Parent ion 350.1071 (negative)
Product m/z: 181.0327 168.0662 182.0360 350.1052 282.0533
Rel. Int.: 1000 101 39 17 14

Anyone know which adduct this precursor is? [M-H]-
Possible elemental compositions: C17H21NO5S (+0.9 ppm), C9H17F4N5O5 (-6.3 ppm), C12H19F2N5O3S (-9.4 ppm); 78 CHNOPSFCl formulas within 10 ppm
Give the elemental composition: C17H21NO5S
Best-matching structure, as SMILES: O=C(O)C1CCCN1C(=O)CCS(=O)(=O)c1ccc2c(c1)CCC2
Compound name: (2R)-1-[3-(2,3-dihydro-1H-indene-5-sulfonyl)propanoyl]pyrrolidine-2-carboxylic acid
Which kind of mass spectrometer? Bruker timsTOF Pro 2
Energy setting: 20 eV
CCS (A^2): 176.2
